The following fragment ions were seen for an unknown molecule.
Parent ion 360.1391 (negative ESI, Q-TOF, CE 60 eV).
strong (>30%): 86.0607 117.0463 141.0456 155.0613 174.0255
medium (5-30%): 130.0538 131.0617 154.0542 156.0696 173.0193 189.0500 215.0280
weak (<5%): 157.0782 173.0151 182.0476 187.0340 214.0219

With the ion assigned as [M-H]-, the free molecule has mass 360.1391 + 1.0073 = 361.1464.
Filtering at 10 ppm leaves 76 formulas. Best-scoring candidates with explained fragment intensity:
C18H23N3O3S +1.0 ppm, 100%
C17H25ClFNO4 +2.1 ppm, 99%
C16H25FNO5P +2.6 ppm, 99%
Result: C18H23N3O3S (+1.0 ppm, RDBE 9). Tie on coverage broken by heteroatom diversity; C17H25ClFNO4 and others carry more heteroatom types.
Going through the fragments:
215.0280 C11H7N2OS-, loss of C7H15NO2
214.0219 C11H6N2OS-, loss of C7H16NO2
189.0500 C10H9N2S-, loss of C8H13NO3
174.0255 C9H6N2S-, loss of C9H16NO3
173.0193 C9H5N2S-, loss of C9H17NO3
131.0617 C8H7N2-, loss of C10H15NO3S
86.0607 C4H8NO-, loss of C14H14N2O2S
Substructure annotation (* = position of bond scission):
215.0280 *C(=O)Nc1cccnc1-c1csc(C)c1
189.0500 *Nc1cccnc1-c1csc(C)c1
174.0255 *Nc1cccnc1-c1csc(*)c1
173.0193 *Nc1cccnc1-c1csc(*)c1
The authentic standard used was 3-[(4-hydroxyoxan-4-yl)methyl]-3-methyl-1-[2-(5-methylthiophen-3-yl)pyridin-3-yl]urea, C18H23N3O3S, SMILES Cc1cc(-c2ncccc2NC(=O)N(C)CC2(O)CCOCC2)cs1.
